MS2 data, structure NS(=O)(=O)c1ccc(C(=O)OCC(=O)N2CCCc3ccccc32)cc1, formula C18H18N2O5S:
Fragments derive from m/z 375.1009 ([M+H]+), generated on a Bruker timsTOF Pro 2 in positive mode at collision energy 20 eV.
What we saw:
(184.007,100)|(242.012,46)|(134.097,10)|(375.102,10)|(186.004,5)|(244.010,3)
(174.092,3)
Collision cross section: 193.8
